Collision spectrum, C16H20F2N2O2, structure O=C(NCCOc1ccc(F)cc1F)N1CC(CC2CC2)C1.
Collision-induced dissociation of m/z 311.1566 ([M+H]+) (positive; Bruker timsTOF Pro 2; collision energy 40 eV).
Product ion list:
95.0862 999 C7H11+
99.0558 634 C4H7N2O+
93.0709 529
91.0548 277 C7H7+
77.0390 207 C6H5+
181.1349 189
67.0552 156 C5H7+
81.0703 96 C6H9+
82.0292 77 C4H4NO+
80.0621 62 C6H8+
110.0969 58 C7H12N+
94.0657 58
